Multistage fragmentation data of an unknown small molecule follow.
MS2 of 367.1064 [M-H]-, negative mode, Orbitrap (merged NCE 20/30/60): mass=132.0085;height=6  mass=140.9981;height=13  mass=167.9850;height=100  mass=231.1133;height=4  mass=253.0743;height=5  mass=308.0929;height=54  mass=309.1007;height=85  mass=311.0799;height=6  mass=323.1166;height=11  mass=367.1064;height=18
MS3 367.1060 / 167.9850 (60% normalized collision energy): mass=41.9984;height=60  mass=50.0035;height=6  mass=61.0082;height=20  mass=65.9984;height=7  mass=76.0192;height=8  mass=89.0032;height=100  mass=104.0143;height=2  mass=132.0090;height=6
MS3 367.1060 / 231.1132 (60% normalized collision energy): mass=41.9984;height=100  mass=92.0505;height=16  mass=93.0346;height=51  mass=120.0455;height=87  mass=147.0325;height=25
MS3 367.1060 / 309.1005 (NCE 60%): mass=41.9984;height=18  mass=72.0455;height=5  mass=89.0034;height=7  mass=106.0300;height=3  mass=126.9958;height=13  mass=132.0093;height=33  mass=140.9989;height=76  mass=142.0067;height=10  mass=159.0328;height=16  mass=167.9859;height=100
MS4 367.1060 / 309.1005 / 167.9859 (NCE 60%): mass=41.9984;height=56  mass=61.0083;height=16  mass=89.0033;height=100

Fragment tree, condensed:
C17H20ClN2O5-, minus C10H17NO3 gives C7H3ClNO2-
C17H20ClN2O5-, minus C4H5ClO3 gives C13H15N2O2-
C17H20ClN2O5-, minus C2H2O2 gives C15H18ClN2O3-, minus C8H15NO gives C7H3ClNO2-
{"formula": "C17H21ClN2O5", "smiles": "C1CCCN(C(=O)CC)C1C(=O)Nc1ccc(OCC(=O)O)c(Cl)c1"}
